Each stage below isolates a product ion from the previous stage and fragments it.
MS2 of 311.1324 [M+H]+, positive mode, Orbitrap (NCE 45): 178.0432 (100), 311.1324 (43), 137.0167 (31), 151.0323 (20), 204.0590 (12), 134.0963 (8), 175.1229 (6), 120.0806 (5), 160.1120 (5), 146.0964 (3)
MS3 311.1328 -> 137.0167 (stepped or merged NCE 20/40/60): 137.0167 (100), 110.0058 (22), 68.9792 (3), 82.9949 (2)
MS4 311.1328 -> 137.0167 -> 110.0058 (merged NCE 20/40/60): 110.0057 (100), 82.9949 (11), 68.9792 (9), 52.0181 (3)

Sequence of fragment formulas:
C17H19N4S+ -(C11H14N2)-> C6H5N2S+ -(CHN)-> C5H4NS+
Formula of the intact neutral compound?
C17H18N4S
Canonical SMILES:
Cc1cccc(N2CCN(c3ncnc4ccsc34)CC2)c1
Name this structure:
1-(3-methylphenyl)-4-{thieno[3,2-d]pyrimidin-4-yl}piperazine
